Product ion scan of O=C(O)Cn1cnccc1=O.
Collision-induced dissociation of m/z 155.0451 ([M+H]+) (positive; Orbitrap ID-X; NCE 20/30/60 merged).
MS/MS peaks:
# intense, over 30%
70.0284,155.0450
# moderate, 5 to 30%
42.0337,43.0177,97.0394
# faint, up to 5%
58.0285
